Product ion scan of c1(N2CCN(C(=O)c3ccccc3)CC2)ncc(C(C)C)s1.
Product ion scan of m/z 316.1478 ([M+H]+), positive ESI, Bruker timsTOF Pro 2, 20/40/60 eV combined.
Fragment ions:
77.0387 59 C6H5+
105.0341 100 C7H5O+
210.1060 3 C10H16N3S+
316.1485 79 C17H22N3OS+
CCS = 176.9
